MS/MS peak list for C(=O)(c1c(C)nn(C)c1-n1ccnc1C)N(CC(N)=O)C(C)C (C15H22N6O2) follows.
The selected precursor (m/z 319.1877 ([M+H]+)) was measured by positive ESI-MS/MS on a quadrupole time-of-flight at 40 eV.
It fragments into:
m/z|Relative|Annotation
162.0671|100|
203.0935|56|C10H11N4O+
134.0721|28|
175.0982|8|C9H11N4+
135.0620|7|
188.0699|4|
134.0492|4|
